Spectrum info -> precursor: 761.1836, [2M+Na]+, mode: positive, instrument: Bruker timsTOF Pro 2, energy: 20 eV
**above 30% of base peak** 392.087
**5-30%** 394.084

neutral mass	369.0970
formula	C13H18F3N3O4S
precursor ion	C26H36F6N6NaO8S2+
